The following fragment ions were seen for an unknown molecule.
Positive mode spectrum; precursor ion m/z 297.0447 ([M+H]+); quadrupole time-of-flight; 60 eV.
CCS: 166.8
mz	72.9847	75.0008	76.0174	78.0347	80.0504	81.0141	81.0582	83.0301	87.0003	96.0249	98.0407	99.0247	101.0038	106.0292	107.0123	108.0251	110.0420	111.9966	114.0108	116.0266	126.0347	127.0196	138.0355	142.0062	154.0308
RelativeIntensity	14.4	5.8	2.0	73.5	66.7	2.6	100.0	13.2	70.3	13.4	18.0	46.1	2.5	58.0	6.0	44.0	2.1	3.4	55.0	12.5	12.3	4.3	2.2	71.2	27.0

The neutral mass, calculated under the [M+H]+ assumption, is 297.0447 - 1.0073 = 296.0374 Da.
Taking C13H10ClFN2O3 from the 69 candidates at 10 ppm (+3.5 ppm error, RDBE 9).
Fragment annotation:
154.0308 C7H5FNO2+, loss of C6H6ClNO
116.0266 C5H7ClN+, loss of C8H4FNO3
114.0108 C5H5ClN+, loss of C8H6FNO3
106.0292 C6H4NO+, loss of C7H7ClFNO2
81.0582 C5H7N+, loss of C8H4ClFNO3
The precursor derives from 3-(4-chloro-1-methyl-1H-pyrrole-2-amido)-4-fluorobenzoic acid (C13H10ClFN2O3), SMILES Cn1cc(Cl)cc1C(=O)Nc1cc(C(=O)O)ccc1F.
